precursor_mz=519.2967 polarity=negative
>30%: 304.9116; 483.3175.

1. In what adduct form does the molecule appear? [M+Cl]-
2. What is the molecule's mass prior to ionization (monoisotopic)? 484.3274
3. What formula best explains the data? C25H40N8O2
4. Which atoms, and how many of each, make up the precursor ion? C25H40ClN8O2-
5. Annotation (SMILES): CC(=O)NC1CC(NC(C)(C)C)CCC1N1CCC(Nc2ncnc3cc(C(C)(C)C)nn23)C1=O
6. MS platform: Orbitrap ID-X
7. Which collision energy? NCE 15%
